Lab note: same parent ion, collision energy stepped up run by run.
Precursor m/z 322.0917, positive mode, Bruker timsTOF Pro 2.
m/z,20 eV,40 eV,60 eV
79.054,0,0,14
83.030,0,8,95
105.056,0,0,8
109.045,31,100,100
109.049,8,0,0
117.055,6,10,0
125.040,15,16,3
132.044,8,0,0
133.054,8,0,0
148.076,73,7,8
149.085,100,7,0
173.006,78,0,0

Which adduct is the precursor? [M+H-CH3OH]+. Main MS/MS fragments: 148.076 C9H10NO+; 109.045 C7H6F+; 79.054 C6H7+. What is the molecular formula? C17H20FNO4S. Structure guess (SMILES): N(C(COC)c1cccc(OC)c1)S(=O)(=O)c1cccc(C)c1F. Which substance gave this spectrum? 2-fluoro-N-[2-methoxy-1-(3-methoxyphenyl)ethyl]-3-methylbenzene-1-sulfonamide.
